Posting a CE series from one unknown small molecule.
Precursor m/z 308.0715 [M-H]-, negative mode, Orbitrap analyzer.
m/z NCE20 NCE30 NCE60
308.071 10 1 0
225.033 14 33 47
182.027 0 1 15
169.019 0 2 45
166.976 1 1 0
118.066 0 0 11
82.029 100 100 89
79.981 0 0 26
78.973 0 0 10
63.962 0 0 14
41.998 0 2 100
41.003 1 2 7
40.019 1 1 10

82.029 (C4H4NO-) is most intense at low collision energy but is overtaken by 41.998 (CNO-) at high collision energy.
What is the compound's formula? C13H15N3O4S
Which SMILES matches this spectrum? Cc1cc(C(=O)NCCc2ccc(S(N)(=O)=O)cc2)no1
